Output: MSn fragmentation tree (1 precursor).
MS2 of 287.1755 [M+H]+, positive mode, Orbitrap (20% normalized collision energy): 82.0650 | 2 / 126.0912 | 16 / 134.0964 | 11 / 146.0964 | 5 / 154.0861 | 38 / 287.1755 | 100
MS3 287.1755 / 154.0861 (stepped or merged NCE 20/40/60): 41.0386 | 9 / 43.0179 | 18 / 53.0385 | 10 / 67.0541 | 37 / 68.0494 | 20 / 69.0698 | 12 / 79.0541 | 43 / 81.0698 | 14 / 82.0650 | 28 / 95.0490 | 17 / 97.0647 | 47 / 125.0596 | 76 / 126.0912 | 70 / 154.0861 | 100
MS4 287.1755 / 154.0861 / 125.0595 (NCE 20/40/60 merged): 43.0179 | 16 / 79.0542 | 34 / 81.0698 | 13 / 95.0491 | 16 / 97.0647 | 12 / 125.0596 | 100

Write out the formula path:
C17H23N2O2+, minus C9H11N gives C8H12NO2+, minus CH3N gives C7H9O2+
1. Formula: C17H22N2O2
2. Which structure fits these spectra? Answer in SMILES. O=C(N1CCc2ccccc2C1)C12CNCC1CCOC2
